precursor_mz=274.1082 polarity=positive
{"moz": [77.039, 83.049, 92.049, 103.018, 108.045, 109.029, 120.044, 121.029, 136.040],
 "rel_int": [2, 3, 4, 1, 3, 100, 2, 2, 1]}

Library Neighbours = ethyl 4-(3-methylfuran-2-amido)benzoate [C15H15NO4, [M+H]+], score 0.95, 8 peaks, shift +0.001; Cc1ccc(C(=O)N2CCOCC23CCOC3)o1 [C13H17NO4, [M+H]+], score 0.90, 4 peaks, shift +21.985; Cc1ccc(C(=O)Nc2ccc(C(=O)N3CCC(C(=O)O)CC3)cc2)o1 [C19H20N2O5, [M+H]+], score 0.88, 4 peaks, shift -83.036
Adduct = [M+H]+
Formula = C15H15NO4
Precursor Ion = C15H16NO4+
Groups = ester; amide; benzene ring; furan
Smiles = CCOC(=O)c1ccc(NC(=O)c2ccc(C)o2)cc1
Instrument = Bruker timsTOF Pro 2
Collision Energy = 40 eV
Ccs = 167.4
